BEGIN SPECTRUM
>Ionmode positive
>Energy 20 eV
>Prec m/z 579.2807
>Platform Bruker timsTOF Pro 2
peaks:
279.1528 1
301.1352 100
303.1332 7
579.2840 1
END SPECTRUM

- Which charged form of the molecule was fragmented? [2M+Na]+
- Formula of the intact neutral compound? C15H22N2OS
- Fragment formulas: 301.1352 C15H22N2NaOS+
